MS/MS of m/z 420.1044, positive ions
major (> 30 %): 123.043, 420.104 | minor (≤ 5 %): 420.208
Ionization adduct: [M+H]+
Which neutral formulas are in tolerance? C19H21N3O4S2 (-0.5 ppm), C19H25Cl2FNO2P (-3.0 ppm), C16H22FN3O5S2 (-3.3 ppm); 109 CHNOPSFCl formulas within 5 ppm
Formula: C19H21N3O4S2
Which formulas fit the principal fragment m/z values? 123.043 C7H7O2+
Best-matching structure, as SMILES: Cc1cc(C(=O)N2CCN(c3nc4c(S(C)(=O)=O)cccc4s3)CC2)c(C)o1
Instrument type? Orbitrap ID-X
CE: NCE 20
